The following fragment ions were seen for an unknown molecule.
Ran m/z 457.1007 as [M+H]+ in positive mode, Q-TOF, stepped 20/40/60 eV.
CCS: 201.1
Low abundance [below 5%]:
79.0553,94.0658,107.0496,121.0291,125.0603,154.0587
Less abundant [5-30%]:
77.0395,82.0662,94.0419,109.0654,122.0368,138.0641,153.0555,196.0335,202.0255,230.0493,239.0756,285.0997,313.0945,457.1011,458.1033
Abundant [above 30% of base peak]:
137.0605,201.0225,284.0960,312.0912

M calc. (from [M+H]+): 457.1007 - 1.0073 = 456.0934 Da
Taking C20H22ClFN2O5S from the 381 candidates at 10 ppm (+2.7 ppm error, RDBE 10).
Annotated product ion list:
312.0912 C14H18NO5S+, loss of C6H5ClFN
196.0335 C10H8ClFN+, loss of C10H15NO5S
109.0654 C7H9O+, loss of C13H14ClFN2O4S
82.0662 C5H8N+, loss of C15H15ClFNO5S
Fragment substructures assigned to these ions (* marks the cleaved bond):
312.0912 *C(=O)C1CCN(S(=O)(=O)c2ccc(OC)c(OC)c2)CC1
82.0662 *C1CCN(*)CC1
The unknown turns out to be N-(5-chloro-2-fluorophenyl)-1-(3,4-dimethoxybenzenesulfonyl)piperidine-4-carboxamide; its formula is C20H22ClFN2O5S and its SMILES is COc1ccc(S(=O)(=O)N2CCC(C(=O)Nc3cc(Cl)ccc3F)CC2)cc1OC.
